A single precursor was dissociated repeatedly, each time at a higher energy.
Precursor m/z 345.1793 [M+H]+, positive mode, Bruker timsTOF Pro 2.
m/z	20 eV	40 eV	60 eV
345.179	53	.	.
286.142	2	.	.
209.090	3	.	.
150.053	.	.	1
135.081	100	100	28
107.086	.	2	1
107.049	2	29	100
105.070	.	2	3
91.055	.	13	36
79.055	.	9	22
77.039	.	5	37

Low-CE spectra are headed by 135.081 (C9H11O+); high-CE spectra are headed by 107.049 (C7H7O+).
{"fragments": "135.081 C9H11O+, 107.049 C7H7O+, 91.055 C7H7+, 79.055 C6H7+, 77.039 C6H5+", "formula": "C17H23F3N2O2", "smiles": "CCOc1cccc(CN2CC(NC(C)=O)CCC2C(F)(F)F)c1"}
